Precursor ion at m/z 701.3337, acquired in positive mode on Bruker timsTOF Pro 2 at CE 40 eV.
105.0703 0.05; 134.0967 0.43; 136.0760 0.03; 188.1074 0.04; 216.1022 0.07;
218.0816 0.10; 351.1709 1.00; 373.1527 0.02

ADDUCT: [2M+H]+
FORMULA: C21H22N2O3
FRAGMENTS: 351.1709 C21H23N2O3+, 218.0816 C12H12NO3+, 134.0967 C9H12N+
GROUPS: amide; lactam; benzene ring
NAME: 4-(3,4-dihydro-2H-1,4-benzoxazine-4-carbonyl)-1-(2-phenylethyl)pyrrolidin-2-one
SMILES: O=C1CC(C(=O)N2CCOc3ccccc32)CN1CCc1ccccc1
